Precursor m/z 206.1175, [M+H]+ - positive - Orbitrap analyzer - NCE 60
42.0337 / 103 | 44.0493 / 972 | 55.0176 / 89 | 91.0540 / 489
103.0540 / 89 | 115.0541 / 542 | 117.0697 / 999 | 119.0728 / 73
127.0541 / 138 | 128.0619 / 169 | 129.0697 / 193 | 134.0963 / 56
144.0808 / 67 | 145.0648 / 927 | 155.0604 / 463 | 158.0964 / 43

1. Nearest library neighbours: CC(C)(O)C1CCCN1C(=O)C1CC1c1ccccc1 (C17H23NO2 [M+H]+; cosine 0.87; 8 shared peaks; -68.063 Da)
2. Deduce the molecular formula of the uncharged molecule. C12H15NO2
3. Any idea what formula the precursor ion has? C12H16NO2+
4. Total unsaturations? 6
5. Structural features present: carboxylic acid, tertiary amine, benzene ring, pyrrolidine
6. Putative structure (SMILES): CN1CC(C(=O)O)C(c2ccccc2)C1
